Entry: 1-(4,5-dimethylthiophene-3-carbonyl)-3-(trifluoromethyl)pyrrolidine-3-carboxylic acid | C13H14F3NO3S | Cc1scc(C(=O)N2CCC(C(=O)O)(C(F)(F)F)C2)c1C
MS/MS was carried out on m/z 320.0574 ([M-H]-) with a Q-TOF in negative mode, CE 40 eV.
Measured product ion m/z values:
68.995 : 20 CF3-
109.026 : 59 C4H4F3-
111.026 : 36
136.023 : 41 C7H6NS-
182.061 : 12
188.018 : 86
188.053 : 40 C11H10NS-
208.059 : 96
216.049 : 79 C12H10NOS-
222.072 : 14
236.055 : 100 C12H11FNOS-
241.038 : 14
